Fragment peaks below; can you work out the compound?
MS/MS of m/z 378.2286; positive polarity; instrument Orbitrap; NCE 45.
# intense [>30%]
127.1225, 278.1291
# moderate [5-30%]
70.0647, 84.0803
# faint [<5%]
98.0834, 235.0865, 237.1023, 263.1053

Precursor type [M+H]+; M(neutral) = 378.2286 - 1.0073 = 377.2213 Da.
Neutral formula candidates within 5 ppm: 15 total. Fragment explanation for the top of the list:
C14H28F5N5O -0.2 ppm, 98%
C22H27N5O -0.6 ppm, 100%
C14H31N7O3S +1.1 ppm, 100%
C14H29ClFN9 -1.4 ppm, 98%
Coverage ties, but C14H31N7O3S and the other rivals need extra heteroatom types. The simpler C22H27N5O is right (-0.6 ppm; RDBE 12).
Fragment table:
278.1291 C17H16N3O+, loss of C5H12N2
263.1053 C16H13N3O+, loss of C6H15N2
237.1023 C15H13N2O+, loss of C7H15N3
127.1225 C7H15N2+, loss of C15H13N3O
98.0834 C5H10N2+, loss of C17H18N3O
84.0803 C5H10N+, loss of C17H18N4O
70.0647 C4H8N+, loss of C18H20N4O
Pretty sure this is c1cc(-c2nc(NCCN3CCN(C)CC3)c3ccccc3n2)ccc1OC - formula checks out as C22H27N5O.
